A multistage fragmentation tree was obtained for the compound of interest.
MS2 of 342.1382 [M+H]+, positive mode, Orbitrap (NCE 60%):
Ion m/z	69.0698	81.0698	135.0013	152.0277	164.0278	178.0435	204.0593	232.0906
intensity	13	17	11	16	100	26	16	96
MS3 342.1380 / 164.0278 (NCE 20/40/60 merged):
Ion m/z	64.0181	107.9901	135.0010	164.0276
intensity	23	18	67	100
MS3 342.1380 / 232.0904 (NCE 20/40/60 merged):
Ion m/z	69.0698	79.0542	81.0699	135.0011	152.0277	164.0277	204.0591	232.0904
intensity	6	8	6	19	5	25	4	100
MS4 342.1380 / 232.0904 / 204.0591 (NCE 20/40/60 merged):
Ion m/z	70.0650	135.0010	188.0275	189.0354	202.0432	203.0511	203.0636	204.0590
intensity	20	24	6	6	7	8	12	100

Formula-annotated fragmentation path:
C17H20N5OS+, minus C10H14N2O gives C7H6N3S+
C17H20N5OS+, minus C5H6N2O gives C12H14N3S+, minus C2H4 gives C10H10N3S+
Formula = C17H19N5OS
Smiles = Cc1ccc(OCC2CCN(c3ncnc4sccc34)CC2)nn1
